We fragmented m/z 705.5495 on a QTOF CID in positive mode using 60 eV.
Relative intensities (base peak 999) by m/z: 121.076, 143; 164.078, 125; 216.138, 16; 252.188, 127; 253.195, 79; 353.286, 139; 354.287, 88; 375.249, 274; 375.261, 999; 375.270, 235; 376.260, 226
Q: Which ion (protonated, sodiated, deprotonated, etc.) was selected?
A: [2M+H]+
Q: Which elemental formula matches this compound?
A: C20H36N2O3
Q: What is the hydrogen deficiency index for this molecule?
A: 4
Q: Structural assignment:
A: CCOCC1CCCN(C(=O)C2CCC(NC(=O)C(C)(C)C)CC2)C1
